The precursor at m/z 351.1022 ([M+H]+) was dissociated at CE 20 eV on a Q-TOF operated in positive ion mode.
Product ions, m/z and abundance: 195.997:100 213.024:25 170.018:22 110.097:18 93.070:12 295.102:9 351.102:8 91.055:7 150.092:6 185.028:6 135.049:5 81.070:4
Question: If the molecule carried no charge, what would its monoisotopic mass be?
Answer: 350.0946
Question: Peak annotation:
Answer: 110.097 C7H12N+, 81.070 C6H9+
Question: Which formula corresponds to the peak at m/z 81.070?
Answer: C6H9+
Question: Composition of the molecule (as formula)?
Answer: C16H16ClFN4O2
Question: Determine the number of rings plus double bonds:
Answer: 10
Question: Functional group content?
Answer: amide, alcohol, benzene ring, aryl fluoride, aryl chloride
Question: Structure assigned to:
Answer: 1-(3-chloro-2-fluorophenyl)-N-{3-hydroxyspiro[3.3]heptan-1-yl}-1H-1,2,3-triazole-4-carboxamide
Question: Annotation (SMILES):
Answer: c1cc(Cl)c(F)c(-n2cc(C(=O)NC3CC(O)C34CCC4)nn2)c1
